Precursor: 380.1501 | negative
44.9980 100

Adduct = [M+HCOO]-
Formula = C16H22ClN5O
Groups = urea, pyridine, pyrazole, aryl chloride
Smiles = C(NC(=O)NCc1ccc(C)nc1-n1cc(Cl)cn1)C(C)(C)C
Instrument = Orbitrap ID-X
Collision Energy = NCE 60%
